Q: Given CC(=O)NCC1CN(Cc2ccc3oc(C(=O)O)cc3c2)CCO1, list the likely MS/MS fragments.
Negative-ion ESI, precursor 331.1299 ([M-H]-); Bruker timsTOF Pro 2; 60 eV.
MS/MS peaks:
strong (>30%): 130.0419 [C9H6O-] 101.0391 [C8H5-]
medium (5-30%): 129.0571 130.0672 [C9H8N-] 142.0291 [C9H4NO-]
Ion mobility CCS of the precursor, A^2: 204.7
